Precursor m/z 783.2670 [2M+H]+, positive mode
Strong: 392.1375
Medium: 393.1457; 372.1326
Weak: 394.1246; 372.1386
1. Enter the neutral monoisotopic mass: 391.1290
2. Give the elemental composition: C15H20F3N5O2S
3. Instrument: Bruker timsTOF Pro 2
4. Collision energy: 40 eV
5. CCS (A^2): 260.4
